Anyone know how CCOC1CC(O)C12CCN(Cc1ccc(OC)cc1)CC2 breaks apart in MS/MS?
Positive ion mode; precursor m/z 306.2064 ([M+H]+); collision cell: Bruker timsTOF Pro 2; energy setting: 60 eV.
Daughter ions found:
77.039 <214>[C6H5+]  78.047 <187>[C6H6+]  91.055 <197>[C7H7+]  106.042 <51>[C7H6O+]  121.065 <1000>[C8H9O+]
